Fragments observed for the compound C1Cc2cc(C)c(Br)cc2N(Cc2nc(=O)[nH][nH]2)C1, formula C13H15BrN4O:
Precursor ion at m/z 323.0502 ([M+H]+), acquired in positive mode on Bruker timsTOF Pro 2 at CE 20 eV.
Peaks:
strong (>30%): 244.1330 [C13H16N4O+]
medium (5-30%): 225.0154 [C10H12BrN+] 243.1240 [C13H15N4O+] 323.0502 [C13H16BrN4O+]
weak (<5%): 146.0969 [C10H12N+] 224.0074 [C10H11BrN+]
CCS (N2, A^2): 161.1
